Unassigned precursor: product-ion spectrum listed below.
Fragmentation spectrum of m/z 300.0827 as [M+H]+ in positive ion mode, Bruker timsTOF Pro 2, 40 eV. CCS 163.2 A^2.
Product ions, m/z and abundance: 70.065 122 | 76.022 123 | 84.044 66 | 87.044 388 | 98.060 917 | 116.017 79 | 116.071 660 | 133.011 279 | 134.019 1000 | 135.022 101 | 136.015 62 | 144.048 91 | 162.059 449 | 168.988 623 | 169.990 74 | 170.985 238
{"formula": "C14H18ClNO2S", "smiles": "C1CSCC(c2ccc(Cl)cc2)N1CCCC(=O)O"}
